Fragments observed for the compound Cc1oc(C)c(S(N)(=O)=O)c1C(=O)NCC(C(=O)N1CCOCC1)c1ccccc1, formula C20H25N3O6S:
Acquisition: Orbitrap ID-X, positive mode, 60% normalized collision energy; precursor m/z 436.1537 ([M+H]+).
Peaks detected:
202.0170 = 100 (C7H8NO4S+)
103.0542 = 28 (C8H7+)
139.0390 = 17
110.0600 = 13 (C6H8NO+)
220.0277 = 13
120.0808 = 8 (C8H10N+)
156.0417 = 7
155.0339 = 5
